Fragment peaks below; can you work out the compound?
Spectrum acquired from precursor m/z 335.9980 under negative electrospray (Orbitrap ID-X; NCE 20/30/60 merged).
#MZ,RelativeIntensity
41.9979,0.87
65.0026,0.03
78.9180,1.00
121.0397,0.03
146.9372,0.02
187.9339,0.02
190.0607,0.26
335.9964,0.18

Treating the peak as [M-H]- leaves a neutral of 335.9980 + 1.0073 = 337.0053 Da.
Elemental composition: C13H12BrN3O3, -2.8 ppm, RDBE 9.
Interpreting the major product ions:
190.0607 C9H8N3O2-, loss of C4H3BrO
121.0397 C6H5N2O-, loss of C7H6BrNO2
78.9180 Br-, loss of C13H11N3O3; bromide
41.9979 CNO-, loss of C12H11BrN2O2; cyanate
Structure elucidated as O=C(NCCNC(=O)c1ccc(Br)o1)c1cccnc1; its formula is C13H12BrN3O3.
